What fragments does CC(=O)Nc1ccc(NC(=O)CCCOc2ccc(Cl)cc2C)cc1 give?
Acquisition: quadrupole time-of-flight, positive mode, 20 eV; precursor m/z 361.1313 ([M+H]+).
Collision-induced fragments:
idx	mass/charge	Relative intensity	Annotation
1	149.072	2	C8H9N2O+
2	151.087	41	C8H11N2O+
3	193.042	2	C11H10ClO+
4	211.053	6	C11H12ClO2+
5	219.114	100	C12H15N2O2+
6	361.132	3	C19H22ClN2O3+
Collision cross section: 197.0
